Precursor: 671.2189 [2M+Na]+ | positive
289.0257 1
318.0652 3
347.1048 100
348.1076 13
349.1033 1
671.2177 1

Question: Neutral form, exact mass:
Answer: 324.1144
Question: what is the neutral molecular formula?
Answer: C15H20N2O4S
Question: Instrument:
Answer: Bruker timsTOF Pro 2
Question: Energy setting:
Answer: stepped 20/40/60 eV
Question: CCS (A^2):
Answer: 252.4
